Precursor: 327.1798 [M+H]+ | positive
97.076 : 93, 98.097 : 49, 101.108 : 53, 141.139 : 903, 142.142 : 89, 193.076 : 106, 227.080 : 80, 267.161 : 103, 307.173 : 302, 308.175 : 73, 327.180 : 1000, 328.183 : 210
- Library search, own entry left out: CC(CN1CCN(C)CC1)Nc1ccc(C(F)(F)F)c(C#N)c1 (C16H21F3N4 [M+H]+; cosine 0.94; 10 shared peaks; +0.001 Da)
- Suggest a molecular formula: C16H21F3N4
- Annotation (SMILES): C1CN(CC(C)Nc2cc(C#N)ccc2C(F)(F)F)CCN1C
- Identify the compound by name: 3-{[1-(4-methylpiperazin-1-yl)propan-2-yl]amino}-4-(trifluoromethyl)benzonitrile
- Instrument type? Bruker timsTOF Pro 2
- Which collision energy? 20 eV
- Collision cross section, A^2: 173.2
